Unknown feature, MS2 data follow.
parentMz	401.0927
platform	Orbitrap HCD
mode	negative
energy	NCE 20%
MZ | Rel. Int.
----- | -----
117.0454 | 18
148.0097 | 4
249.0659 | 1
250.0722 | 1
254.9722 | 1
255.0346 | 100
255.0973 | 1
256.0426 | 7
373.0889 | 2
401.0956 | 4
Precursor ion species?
[M-H]-
Elemental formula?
C19H14N8OS
What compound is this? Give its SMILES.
O=c1cc(CSc2nnnn2-c2ccccc2)nc2nc(-c3ccccc3)[nH]n12
Name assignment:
2-phenyl-5-{[(1-phenyl-1H-tetrazol-5-yl)sulfanyl]methyl}[1,2,4]triazolo[1,5-a]pyrimidin-7(4H)-one
